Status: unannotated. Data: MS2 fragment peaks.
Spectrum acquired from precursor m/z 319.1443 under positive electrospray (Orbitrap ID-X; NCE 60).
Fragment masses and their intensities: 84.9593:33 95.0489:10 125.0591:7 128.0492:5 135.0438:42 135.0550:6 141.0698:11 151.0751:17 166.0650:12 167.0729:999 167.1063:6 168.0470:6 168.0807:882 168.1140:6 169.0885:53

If [M+H]+ is correct, the neutral compound is 319.1443 - 1.0073 = 318.1370 Da.
5 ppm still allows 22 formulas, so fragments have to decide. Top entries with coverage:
C20H18N2O2 +0.6 ppm, 98%
C10H16F2N8O2 +1.9 ppm, 98%
C17H19FN2O3 -3.0 ppm, 98%
Coverage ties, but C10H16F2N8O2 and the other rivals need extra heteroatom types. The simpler C20H18N2O2 is right (+0.6 ppm; RDBE 13).
Explaining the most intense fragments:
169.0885 C12H11N+, loss of C8H8NO2
168.0807 C12H10N+, loss of C8H9NO2
167.0729 C12H9N+, loss of C8H10NO2
135.0438 C8H7O2+, loss of C12H12N2; methylenedioxybenzyl or methoxybenzoyl
Structural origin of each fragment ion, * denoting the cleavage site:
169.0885 *N(c1ccccc1)c1ccccc1
168.0807 *N(c1ccccc1)c1ccccc1
167.0729 *N(c1ccccc1)c1ccccc1
135.0438 *C(=O)c1ccc(OC)cc1
Hence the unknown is COc1ccc(C(=O)NN(c2ccccc2)c2ccccc2)cc1, corresponding to C20H18N2O2.
